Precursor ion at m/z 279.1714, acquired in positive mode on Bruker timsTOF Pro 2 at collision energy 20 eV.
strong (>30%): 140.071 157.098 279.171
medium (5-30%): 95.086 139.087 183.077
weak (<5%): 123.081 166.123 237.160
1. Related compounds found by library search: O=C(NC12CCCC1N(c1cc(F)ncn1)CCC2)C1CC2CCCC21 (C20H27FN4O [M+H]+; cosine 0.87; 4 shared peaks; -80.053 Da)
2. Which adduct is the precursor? [M+H]+
3. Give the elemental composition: C15H22N2O3
4. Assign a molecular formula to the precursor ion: C15H23N2O3+
5. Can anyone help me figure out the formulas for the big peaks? 183.077 C8H11N2O3+; 157.098 C7H13N2O2+; 140.071 C7H10NO2+; 139.087 C7H11N2O+; 95.086 C7H11+
6. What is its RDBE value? 6
7. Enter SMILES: O=C(CC1=CCCCC1)NCCN1C(=O)CCCC1=O
